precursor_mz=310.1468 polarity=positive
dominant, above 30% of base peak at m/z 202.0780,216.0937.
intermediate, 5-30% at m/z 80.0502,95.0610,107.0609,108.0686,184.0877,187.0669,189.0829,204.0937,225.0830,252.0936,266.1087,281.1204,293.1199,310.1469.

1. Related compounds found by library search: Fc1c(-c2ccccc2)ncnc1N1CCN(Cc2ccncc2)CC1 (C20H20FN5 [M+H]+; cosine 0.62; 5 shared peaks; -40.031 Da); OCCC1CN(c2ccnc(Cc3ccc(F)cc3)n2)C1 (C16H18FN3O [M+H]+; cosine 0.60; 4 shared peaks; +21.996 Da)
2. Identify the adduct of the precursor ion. [M+H]+
3. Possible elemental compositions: C17H16FN5 (+1.8 ppm), C16H20FNO4 (+6.1 ppm), C12H19N7OS (+7.6 ppm), C11H21ClFN5O2 (+8.9 ppm); 27 CHNOPSFCl formulas within 10 ppm
4. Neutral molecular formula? C17H16FN5
5. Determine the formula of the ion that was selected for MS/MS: C17H17FN5+
6. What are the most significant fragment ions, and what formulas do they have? 216.0937 C12H11FN3+; 204.0937 C11H11FN3+; 202.0780 C11H9FN3+
7. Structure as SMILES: c1ccc(-c2nc(NCc3cc(C)ncn3)ncc2C)c(F)c1
8. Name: 4-(2-fluorophenyl)-5-methyl-N-[(6-methylpyrimidin-4-yl)methyl]pyrimidin-2-amine
9. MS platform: Bruker timsTOF Pro 2
10. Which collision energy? 40 eV
11. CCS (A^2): 169.8
